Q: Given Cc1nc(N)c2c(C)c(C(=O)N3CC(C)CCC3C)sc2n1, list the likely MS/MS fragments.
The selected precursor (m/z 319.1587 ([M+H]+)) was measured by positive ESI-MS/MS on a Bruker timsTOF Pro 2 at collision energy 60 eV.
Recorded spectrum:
93.046 Th / 5.8, 110.007 Th / 17.2, 136.022 Th / 4.8, 137.018 Th / 100.0, 163.033 Th / 17.7, 165.012 Th / 14.8, 178.044 Th / 33.9, 206.039 Th / 12.5
CCS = 179.7
